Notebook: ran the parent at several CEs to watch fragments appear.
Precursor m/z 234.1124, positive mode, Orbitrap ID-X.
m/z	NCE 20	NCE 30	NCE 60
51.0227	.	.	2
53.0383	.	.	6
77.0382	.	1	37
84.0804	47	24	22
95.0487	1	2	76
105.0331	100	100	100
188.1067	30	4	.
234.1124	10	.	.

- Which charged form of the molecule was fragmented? [M+H]+
- Top-ranked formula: C13H15NO3
- Compound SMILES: C1(C)(C(=O)O)CCCN1C(=O)c1ccccc1
